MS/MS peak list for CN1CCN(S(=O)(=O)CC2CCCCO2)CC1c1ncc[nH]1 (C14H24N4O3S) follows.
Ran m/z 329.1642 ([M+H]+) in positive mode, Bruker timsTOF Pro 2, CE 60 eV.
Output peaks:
strong (>30%): 98.0850 97.0770
medium (5-30%): 83.0615 82.0533 69.0458
weak (<5%): 96.0691 81.0462 122.0725
